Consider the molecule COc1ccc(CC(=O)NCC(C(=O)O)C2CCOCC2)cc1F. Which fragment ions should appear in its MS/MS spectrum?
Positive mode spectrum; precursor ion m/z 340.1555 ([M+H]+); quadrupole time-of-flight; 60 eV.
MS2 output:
HIGH (over 30%): 95.0495 [C6H7O+] / 139.0556 [C8H8FO+] | MID (5 to 30%): 67.0541 [C5H7+] / 77.0383 [C6H5+] / 79.0547 [C6H7+] / 83.0498 [C5H7O+] / 91.0544 [C7H7+] / 96.0379 [C6H5F+] / 97.0659 [C6H9O+] / 105.0342 / 124.0328 [C7H5FO+] | LOW (up to 5%): 65.0394 / 81.0704 [C6H9+] / 93.0693 [C7H9+] / 103.0539 [C8H7+] / 109.0457 [C7H6F+]
CCS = 176.8
